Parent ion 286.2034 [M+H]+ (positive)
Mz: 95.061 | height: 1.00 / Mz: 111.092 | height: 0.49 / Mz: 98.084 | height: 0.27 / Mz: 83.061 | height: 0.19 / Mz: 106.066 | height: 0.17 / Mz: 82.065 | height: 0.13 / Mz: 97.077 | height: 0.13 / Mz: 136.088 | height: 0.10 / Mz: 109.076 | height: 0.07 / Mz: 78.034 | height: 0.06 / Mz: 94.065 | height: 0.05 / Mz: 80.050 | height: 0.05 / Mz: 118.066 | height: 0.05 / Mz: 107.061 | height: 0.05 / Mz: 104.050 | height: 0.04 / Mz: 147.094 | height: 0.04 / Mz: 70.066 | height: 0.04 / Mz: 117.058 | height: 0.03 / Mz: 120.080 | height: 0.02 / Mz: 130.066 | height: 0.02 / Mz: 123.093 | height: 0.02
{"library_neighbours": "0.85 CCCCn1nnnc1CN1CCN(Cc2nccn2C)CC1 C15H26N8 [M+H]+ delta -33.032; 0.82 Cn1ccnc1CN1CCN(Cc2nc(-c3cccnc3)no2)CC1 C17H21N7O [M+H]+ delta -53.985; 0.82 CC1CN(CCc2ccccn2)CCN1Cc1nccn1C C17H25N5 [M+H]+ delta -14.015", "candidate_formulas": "C16H23N5 (+2.7 ppm), C15H28ClN3 (-3.7 ppm), C15H27NO4 (+7.4 ppm), C13H27N5S (-9.1 ppm); 6 CHNOPSFCl formulas within 10 ppm", "formula": "C16H23N5", "name": "1-[(1-methyl-1H-imidazol-2-yl)methyl]-4-[2-(pyridin-2-yl)ethyl]piperazine", "smiles": "Cn1ccnc1CN1CCN(CCc2ccccn2)CC1", "instrument": "Bruker timsTOF Pro 2", "collision_energy": "60 eV", "ccs": "167.7"}
